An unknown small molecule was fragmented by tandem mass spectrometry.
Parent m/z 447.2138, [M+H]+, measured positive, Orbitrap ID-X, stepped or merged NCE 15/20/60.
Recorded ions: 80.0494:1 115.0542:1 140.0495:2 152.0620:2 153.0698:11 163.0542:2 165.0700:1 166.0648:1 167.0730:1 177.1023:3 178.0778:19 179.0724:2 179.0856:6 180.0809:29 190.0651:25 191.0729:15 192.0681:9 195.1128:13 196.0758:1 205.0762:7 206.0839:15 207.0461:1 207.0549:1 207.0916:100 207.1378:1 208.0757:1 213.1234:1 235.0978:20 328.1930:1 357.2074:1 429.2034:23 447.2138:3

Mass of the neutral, [M+H]+ basis: 447.2138 - 1.0073 = 446.2065 Da
Note: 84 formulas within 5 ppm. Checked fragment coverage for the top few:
C24H26N6O3 -0.3 ppm, 99%
C19H27ClN10O +1.7 ppm, 94%
C18H27N10O2P +2.1 ppm, 98%
Going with C24H26N6O3 here - most fragments fit it, -0.3 ppm off, RDBE 15.
Assigned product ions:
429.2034 C24H25N6O2+, loss of water (H2O)
235.0978 C14H11N4+, loss of C10H16N2O3
207.0916 C14H11N2+, loss of C10H16N4O3
206.0839 C14H10N2+, loss of C10H17N4O3
205.0762 C14H9N2+, loss of C10H18N4O3
195.1128 C10H15N2O2+, loss of C14H12N4O
153.0698 C12H9+, loss of C12H18N6O3
Answer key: Olmesartan (C24H26N6O3); SMILES CCCc1nc(C(C)(C)O)c(C(=O)O)n1Cc1ccc(-c2ccccc2-c2nn[nH]n2)cc1
So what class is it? Benzene and substituted derivatives / Biphenyls and derivatives
